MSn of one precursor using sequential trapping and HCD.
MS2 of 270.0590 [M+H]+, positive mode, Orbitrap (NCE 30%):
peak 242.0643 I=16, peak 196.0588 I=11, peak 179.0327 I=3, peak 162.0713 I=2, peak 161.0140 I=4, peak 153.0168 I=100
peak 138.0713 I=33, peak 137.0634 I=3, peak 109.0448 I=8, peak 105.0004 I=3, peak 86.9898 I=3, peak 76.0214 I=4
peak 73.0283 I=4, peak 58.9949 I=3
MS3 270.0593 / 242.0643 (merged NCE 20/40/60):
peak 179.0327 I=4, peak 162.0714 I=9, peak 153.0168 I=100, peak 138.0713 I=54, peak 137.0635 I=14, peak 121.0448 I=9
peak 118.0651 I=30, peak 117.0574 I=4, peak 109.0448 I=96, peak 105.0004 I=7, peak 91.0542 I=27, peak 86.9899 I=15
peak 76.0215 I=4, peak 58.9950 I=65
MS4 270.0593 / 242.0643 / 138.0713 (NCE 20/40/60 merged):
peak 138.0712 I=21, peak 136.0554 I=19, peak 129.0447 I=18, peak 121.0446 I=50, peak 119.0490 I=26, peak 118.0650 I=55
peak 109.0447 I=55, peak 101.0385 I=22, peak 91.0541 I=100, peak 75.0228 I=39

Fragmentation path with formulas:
C12H13FNO3S+, minus CO gives C11H13FNO2S+, minus C3H4O2S gives C8H9FN+
{"formula": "C12H12FNO3S", "smiles": "O=C(O)C1CSC(Cc2ccc(F)cc2)C(=O)N1"}
